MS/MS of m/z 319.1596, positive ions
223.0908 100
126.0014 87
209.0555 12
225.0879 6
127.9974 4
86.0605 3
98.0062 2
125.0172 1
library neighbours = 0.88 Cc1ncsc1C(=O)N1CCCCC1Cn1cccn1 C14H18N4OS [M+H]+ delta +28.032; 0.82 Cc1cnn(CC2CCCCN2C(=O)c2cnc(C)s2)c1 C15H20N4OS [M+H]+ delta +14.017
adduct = [M+H]+
candidate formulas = C12H25ClF2N2O3 (+0.5 ppm), C16H22N4OS (+2.8 ppm), C20H24ClF (-8.6 ppm); 33 CHNOPSFCl formulas within 10 ppm
formula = C16H22N4OS
precursor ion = C16H23N4OS+
name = 2-[(3,5-dimethyl-1H-pyrazol-1-yl)methyl]-1-(2-methyl-1,3-thiazole-4-carbonyl)piperidine
smiles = Cc1cc(C)n(CC2CCCCN2C(=O)c2csc(C)n2)n1
instrument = Bruker timsTOF Pro 2
collision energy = 40 eV
ccs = 175.2
